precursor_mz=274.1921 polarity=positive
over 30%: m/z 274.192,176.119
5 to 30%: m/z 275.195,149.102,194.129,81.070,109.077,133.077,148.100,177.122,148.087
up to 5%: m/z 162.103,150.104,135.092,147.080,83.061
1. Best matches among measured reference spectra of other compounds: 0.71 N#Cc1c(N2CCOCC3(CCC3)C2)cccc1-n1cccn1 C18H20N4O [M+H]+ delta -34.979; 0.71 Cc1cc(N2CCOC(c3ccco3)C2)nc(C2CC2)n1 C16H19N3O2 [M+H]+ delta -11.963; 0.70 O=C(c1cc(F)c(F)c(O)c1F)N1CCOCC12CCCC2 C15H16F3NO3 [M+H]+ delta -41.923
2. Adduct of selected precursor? [M+H]+
3. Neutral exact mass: 273.1841
4. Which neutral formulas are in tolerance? C13H24FN3O2 (-1.6 ppm), C16H23N3O (+2.6 ppm), C11H23F4N3 (+7.4 ppm), C9H20FN9 (+8.2 ppm); 7 CHNOPSFCl formulas within 10 ppm
5. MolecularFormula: C16H23N3O
6. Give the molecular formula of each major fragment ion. 194.129 C10H16N3O+; 176.119 C10H14N3+; 81.070 C6H9+
7. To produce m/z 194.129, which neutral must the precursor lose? C6H8
8. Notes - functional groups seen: morpholine; pyrimidine
9. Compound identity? 9-(2-cyclopropyl-6-methylpyrimidin-4-yl)-6-oxa-9-azaspiro[4.5]decane
10. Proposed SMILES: Cc1cc(N2CCOC3(CCCC3)C2)nc(C2CC2)n1
11. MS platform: Bruker timsTOF Pro 2
12. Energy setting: 40 eV
13. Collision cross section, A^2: 168.2
